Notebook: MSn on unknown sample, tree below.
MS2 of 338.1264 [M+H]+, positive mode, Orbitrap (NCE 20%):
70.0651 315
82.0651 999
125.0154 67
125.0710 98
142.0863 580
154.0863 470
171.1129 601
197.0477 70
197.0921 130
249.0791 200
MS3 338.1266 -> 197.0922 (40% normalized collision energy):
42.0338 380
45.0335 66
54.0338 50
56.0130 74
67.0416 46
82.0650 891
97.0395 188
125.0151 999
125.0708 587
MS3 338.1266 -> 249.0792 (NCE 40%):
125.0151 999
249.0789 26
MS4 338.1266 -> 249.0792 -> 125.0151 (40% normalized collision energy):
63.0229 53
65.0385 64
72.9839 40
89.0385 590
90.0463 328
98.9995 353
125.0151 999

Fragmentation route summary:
C16H21ClN3O3+ -(C7H8ClN)-> C9H13N2O3+
C16H21ClN3O3+ -(C3H7NO2)-> C13H14ClN2O+ -(C6H8N2O)-> C7H6Cl+
Determine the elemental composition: C16H20ClN3O3
Proposed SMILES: CC1OC2(CCN(C(=O)NCc3ccccc3Cl)CC2)NC1=O
